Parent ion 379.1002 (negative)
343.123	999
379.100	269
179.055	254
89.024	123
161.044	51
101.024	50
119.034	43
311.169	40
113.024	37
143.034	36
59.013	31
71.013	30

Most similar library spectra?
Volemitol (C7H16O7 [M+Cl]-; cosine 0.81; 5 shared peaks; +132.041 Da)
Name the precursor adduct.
[M+Cl]-
Formula:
C12H24O11
What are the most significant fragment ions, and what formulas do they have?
343.123 C12H23O11-, 179.055 C6H11O6-, 161.044 C6H9O5-, 101.024 C4H5O3-, 89.024 C3H5O3-
Which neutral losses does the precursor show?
ClH (hydrogen chloride) to 343.123
So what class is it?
Fatty Acyls / Fatty acyl glycosides
What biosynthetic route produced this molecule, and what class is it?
Carbohydrates > Saccharides > Disaccharides
Substructures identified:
alcohol, glycoside
Predicted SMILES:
OCC(O)C(O)C(OC1OC(CO)C(O)C(O)C1O)C(O)CO
Which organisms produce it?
Helianthus annuus
MS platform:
Orbitrap ID-X
CE:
NCE 20
